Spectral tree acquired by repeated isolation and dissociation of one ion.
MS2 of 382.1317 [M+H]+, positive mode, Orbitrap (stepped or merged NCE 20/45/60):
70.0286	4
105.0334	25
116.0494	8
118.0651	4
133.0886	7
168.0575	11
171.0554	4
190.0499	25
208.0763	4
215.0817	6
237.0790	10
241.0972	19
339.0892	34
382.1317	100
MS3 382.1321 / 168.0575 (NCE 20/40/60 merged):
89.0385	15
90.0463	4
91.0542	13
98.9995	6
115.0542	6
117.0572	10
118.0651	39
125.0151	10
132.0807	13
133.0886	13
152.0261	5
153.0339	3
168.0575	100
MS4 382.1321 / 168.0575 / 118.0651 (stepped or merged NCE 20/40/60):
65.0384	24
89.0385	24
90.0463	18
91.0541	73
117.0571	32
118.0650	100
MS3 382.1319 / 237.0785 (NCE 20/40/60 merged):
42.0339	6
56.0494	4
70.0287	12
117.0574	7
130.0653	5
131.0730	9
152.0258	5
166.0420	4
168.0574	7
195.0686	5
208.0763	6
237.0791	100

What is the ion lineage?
C21H21ClN3O2+, minus C12H10N2O2 gives C9H11ClN+, minus CH3Cl gives C8H8N+
C21H21ClN3O2+, minus C9H7NO gives C12H14ClN2O+
Formula	C21H20ClN3O2
Smiles	Cc1ccc(Cl)cc1N1CCN(C(=O)c2cc(-c3ccccc3)on2)CC1
